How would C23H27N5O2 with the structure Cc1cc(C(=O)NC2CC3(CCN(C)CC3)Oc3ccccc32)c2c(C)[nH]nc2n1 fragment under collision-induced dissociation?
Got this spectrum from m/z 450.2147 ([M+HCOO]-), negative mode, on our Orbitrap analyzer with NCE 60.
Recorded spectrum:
MAJOR (30-100%): 146.072 [C8H8N3-]	118.029 [C7H4NO-]	293.104 [C16H13N4O2-]	41.998 [CNO-]	232.087	250.098 [C15H12N3O-]. MODERATE (5-30%): 44.998	93.034 [C6H5O-]	265.108 [C15H13N4O-]	120.045 [C7H6NO-]	199.062 [C10H7N4O-]	275.093 [C16H11N4O-]	249.090. MINOR (0-5%): 159.056 [C9H7N2O-]	187.061 [C9H7N4O-]	189.077 [C9H9N4O-]	257.082	171.067	248.081 [C15H10N3O-].
